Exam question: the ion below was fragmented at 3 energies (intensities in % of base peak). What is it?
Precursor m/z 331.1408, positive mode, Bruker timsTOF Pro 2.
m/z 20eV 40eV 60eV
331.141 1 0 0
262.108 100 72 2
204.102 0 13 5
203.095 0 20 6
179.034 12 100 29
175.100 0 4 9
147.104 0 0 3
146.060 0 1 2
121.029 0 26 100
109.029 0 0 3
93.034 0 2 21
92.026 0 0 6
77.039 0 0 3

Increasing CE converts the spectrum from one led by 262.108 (C14H16NO4+) to one led by 121.029 (C7H5O2+).
ADDUCT: [M+H]+
FORMULA: C16H18N4O4
SMILES: c1cc(C(=O)N2CCCC2Cn2cncn2)ccc1OCC(=O)O
